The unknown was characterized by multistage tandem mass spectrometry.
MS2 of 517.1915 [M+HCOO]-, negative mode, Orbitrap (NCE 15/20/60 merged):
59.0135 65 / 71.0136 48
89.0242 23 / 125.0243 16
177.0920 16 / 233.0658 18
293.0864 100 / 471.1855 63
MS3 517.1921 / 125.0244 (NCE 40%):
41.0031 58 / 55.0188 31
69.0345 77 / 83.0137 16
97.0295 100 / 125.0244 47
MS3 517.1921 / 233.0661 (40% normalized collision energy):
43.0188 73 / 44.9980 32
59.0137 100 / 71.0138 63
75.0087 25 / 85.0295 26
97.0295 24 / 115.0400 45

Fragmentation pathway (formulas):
C23H33O13-, minus C17H28O10 gives C6H5O3-
C23H33O13-, minus C14H20O6 gives C9H13O7-
1. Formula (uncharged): C22H32O11
2. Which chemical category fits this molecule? Organooxygen compounds / Carbohydrates and carbohydrate conjugates
3. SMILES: C1OC(OCC2OC(Oc3ccc(O)c(CC=C(C)C)c3)C(O)C(O)C2O)C(O)C1(O)CO
